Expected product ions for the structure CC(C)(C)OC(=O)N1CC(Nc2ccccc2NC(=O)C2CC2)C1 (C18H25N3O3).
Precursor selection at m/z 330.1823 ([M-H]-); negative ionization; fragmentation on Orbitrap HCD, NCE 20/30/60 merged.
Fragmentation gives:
strong (>30%): 256.108
medium (5-30%): 41.998 57.034 73.065 117.045 133.040 157.076 188.082 201.066 230.129 238.098 330.181
